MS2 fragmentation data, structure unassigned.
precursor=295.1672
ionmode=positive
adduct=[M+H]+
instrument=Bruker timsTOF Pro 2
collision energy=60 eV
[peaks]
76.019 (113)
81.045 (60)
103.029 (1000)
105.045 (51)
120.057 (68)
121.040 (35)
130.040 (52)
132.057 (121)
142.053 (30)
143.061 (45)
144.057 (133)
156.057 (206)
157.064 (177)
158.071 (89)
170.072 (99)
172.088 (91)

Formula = C16H18N6
Groups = tertiary amine, aniline nitrogen, nitrile, pyridine, pyrrolidine, pyrimidine
Smiles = CN(Cc1ncccn1)C1CCN(c2ccc(C#N)cn2)C1
